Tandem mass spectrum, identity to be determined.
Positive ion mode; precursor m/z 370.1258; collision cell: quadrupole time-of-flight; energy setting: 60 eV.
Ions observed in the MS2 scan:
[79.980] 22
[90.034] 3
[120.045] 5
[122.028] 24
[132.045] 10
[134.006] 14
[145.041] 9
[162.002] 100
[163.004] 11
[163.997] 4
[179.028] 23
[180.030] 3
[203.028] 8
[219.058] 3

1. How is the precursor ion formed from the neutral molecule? [M+H]+
2. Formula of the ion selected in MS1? C16H24N3O3S2+
3. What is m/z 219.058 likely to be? C11H11N2OS+
4. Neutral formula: C16H23N3O3S2
5. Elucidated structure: CC(C)CCn1c(SCCCS(N)(=O)=O)nc2ccccc2c1=O
